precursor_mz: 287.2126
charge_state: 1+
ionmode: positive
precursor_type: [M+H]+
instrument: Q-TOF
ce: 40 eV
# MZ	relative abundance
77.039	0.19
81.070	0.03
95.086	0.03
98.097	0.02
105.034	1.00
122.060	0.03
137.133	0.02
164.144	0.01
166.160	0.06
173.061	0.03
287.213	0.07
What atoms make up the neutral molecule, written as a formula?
C18H26N2O
Tentative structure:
O=C(c1ccccc1)N1CCCCCC1C1CCNCC1
